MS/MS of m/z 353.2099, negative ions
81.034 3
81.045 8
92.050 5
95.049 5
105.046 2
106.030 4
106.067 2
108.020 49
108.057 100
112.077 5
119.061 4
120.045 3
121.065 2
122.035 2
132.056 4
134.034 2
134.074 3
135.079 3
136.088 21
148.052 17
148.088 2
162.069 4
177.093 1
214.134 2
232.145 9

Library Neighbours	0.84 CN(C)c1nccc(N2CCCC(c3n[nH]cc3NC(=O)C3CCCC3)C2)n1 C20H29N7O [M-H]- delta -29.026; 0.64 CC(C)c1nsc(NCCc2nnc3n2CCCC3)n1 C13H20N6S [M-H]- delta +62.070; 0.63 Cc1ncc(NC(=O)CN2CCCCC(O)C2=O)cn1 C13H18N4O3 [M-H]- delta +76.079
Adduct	[M-H]-
Candidate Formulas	C21H29F3O (+0.4 ppm), C19H26N6O (+1.0 ppm), C17H31N4O2P (-3.6 ppm); 36 CHNOPSFCl formulas within 10 ppm
Formula	C19H26N6O
Fragments	232.145 C13H18N3O-, 148.052 C7H6N3O-, 136.088 C7H10N3-, 108.057 C5H6N3-, 108.020 C4H2N3O-, 95.049 C6H7O-, 92.050 C6H6N-, 81.045 C4H5N2-
Smiles	Cc1cncc(N2CCCC(c3n[nH]cc3NC(=O)C3CCCC3)C2)n1
Instrument	Bruker timsTOF Pro 2
Collision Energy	60 eV
Ccs	194.4
